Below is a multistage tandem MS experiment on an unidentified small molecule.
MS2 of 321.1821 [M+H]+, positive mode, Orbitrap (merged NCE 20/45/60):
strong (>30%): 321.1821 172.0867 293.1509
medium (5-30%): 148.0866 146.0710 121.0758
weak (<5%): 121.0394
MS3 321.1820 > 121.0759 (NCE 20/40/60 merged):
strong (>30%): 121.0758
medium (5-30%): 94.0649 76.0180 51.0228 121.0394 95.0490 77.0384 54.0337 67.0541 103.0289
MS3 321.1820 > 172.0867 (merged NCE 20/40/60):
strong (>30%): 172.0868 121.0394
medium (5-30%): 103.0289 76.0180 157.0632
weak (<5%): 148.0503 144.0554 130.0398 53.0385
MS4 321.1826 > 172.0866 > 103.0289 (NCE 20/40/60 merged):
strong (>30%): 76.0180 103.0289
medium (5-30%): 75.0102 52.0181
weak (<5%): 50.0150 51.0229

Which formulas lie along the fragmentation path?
C18H21N6+ -(C11H12N4)-> C7H9N2+
C18H21N6+ -(C8H11N3)-> C10H10N3+ -(C4H7N)-> C6H3N2+
Formula	C18H20N6
Smiles	N#Cc1cccc(N2CCN(c3cc(C4CCC4)ncn3)CC2)n1
Name	6-[4-(6-Cyclobutylpyrimidin-4-yl)piperazin-1-yl]pyridine-2-carbonitrile
